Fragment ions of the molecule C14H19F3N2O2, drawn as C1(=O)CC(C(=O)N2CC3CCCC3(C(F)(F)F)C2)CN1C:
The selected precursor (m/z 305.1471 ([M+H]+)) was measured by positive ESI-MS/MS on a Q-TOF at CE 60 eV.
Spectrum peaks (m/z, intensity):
peak_mz, norm. int. [%], label
93.0702, 24.6, C7H9+
98.0600, 79.5, C5H8NO+
113.0764, 22.1, C7H10F+
123.0614, 41.3, 
135.0427, 26.2, C6H6F3+
140.0879, 38.6, 
143.0678, 31.7, 
163.0737, 100.0, C8H10F3+
178.0842, 69.8, C8H11F3N+
180.0998, 98.1, C8H13F3N+
206.1146, 29.7, C10H15F3N+
234.1107, 65.1, C11H15F3NO+
